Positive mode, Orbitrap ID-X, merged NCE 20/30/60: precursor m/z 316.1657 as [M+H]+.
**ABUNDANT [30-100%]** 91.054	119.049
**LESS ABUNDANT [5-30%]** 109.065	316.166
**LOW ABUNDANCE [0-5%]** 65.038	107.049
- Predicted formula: C17H21N3O3
- Give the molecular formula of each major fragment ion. 119.049 C8H7O+; 109.065 C7H9O+; 91.054 C7H7+
- Identified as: 1,3-dimethyl-8-(2-methylbenzoyl)-1,3,8-triazaspiro[4.5]decane-2,4-dione
- Any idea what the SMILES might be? Cc1ccccc1C(=O)N1CCC2(CC1)C(=O)N(C)C(=O)N2C
